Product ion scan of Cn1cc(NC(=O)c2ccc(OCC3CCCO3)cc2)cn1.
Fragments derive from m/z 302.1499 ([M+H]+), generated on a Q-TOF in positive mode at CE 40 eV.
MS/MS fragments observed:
peaks = [(67.055, 2, "C5H7+"), (85.065, 14, "C5H9O+"), (93.034, 7, "C6H5O+"), (96.056, 3, "C4H6N3+"), (98.071, 4, "C4H8N3+"), (121.029, 100, "C7H5O2+"), (124.051, 2, "C5H6N3O+"), (200.082, 2, "C11H10N3O+"), (205.087, 6, "C12H13O3+"), (218.092, 4, "C11H12N3O2+")]
Collision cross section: 186.1
